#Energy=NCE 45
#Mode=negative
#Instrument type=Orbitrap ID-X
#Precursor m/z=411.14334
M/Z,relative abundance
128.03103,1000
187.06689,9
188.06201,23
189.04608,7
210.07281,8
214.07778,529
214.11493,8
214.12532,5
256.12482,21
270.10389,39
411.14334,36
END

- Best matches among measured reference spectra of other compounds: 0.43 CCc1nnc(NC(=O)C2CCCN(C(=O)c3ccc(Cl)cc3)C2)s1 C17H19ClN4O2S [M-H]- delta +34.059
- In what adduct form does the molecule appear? [M-H]-
- What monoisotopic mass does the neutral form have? 412.1511
- So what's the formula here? C22H19F3N4O
- State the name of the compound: N-(3,5-difluorophenyl)-1-[2-(4-fluorophenyl)pyrimidin-4-yl]piperidine-3-carboxamide
- What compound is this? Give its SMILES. O=C(Nc1cc(F)cc(F)c1)C1CCCN(c2ccnc(-c3ccc(F)cc3)n2)C1
